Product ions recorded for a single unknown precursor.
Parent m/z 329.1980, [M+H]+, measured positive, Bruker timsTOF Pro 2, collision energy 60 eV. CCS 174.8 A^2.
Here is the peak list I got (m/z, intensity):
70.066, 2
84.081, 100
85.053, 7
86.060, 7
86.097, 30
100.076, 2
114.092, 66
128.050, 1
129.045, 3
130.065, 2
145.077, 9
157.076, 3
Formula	C18H24N4O2
Smiles	CCN1CCOC(C(=O)N2CCN(c3ccccc3C#N)CC2)C1
